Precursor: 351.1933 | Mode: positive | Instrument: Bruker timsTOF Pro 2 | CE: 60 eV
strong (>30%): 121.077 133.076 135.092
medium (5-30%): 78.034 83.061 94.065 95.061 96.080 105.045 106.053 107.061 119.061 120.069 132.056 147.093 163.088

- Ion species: [M+H]+
- Monoisotopic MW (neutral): 350.1855
- Molecular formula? C19H22N6O
- Annotate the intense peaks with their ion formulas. 135.092 C8H11N2+, 133.076 C8H9N2+, 121.077 C7H9N2+, 105.045 C6H5N2+, 95.061 C5H7N2+
- What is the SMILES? Cn1ccnc1C1C(CNc2cccnc2C#N)CCC(=O)N1C1CC1
